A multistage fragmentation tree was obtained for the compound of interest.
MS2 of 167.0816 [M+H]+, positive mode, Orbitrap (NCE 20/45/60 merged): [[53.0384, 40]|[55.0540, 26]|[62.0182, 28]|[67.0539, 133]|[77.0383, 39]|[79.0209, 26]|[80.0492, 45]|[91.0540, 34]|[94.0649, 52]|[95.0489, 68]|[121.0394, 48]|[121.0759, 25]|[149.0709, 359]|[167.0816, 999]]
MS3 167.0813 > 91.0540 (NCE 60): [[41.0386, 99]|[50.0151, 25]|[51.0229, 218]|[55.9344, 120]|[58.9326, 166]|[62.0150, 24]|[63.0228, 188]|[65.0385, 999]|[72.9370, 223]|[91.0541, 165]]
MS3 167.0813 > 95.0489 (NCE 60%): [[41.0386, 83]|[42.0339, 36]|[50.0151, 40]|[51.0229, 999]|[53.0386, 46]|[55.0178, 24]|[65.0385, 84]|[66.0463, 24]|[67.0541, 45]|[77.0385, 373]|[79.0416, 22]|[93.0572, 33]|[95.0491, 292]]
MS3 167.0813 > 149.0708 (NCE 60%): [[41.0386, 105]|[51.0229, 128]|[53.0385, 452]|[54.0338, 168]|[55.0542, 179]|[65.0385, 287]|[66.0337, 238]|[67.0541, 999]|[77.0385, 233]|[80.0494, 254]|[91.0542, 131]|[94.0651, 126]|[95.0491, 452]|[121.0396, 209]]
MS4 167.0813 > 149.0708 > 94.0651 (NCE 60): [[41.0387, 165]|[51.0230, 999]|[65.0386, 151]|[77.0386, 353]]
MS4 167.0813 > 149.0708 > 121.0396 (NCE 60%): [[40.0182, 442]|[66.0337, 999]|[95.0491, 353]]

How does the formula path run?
C8H11N2O2+ -(H2O)-> C8H9N2O+ -(C2HNO)-> C6H8N+
C8H11N2O2+ -(H2O)-> C8H9N2O+ -(C2H4)-> C6H5N2O+
Deduce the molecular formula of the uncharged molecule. C8H10N2O2. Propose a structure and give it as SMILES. O=C(O)c1n[nH]c2c1CCCC2.
